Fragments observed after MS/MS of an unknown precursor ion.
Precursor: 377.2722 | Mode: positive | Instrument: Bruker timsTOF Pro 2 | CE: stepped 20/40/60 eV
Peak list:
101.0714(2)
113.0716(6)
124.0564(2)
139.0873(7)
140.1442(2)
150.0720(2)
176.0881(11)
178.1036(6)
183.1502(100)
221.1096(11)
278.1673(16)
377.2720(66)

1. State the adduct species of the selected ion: [M+H]+
2. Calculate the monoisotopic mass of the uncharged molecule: 376.2638
3. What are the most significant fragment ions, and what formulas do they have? 278.1673 C15H21FN3O+, 221.1096 C12H14FN2O+, 183.1502 C10H19N2O+, 178.1036 C11H13FN+, 176.0881 C11H11FN+, 139.0873 C7H11N2O+, 113.0716 C5H9N2O+
4. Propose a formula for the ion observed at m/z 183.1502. C10H19N2O+
5. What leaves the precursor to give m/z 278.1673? C6H13N
6. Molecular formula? C21H33FN4O
7. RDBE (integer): 7
8. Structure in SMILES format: CC1CCCCN1CCCNC(=O)NCC1CCN(c2ccc(F)cc2)C1
